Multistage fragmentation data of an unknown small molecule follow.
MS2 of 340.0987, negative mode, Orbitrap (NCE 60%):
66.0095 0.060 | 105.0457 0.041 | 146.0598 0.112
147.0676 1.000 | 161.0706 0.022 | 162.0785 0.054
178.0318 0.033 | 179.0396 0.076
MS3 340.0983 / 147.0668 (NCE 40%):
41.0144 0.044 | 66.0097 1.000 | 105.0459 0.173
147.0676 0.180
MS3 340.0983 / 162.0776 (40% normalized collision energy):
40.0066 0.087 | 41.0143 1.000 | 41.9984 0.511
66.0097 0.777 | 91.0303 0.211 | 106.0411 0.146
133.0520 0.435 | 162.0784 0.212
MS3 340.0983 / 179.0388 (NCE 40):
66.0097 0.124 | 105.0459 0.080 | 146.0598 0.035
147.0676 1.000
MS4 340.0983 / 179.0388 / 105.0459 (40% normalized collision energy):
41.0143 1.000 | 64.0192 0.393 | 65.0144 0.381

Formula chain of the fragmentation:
C15H14N7OS-, minus C8H7N3OS gives C7H7N4-
C15H14N7OS-, minus C8H7N3O gives C7H7N4S-, minus CH2N2S gives C6H5N2-
{"adduct": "[M-H]-", "formula": "C15H15N7OS", "name": "2-[(5,7-dimethyl[1,2,4]triazolo[1,5-a]pyrimidin-2-yl)sulfanyl]-N'-(3-pyridinylmethylene)acetohydrazide", "smiles": "Cc1cc(C)n2nc(SCC(=O)NN=Cc3cccnc3)nc2n1"}
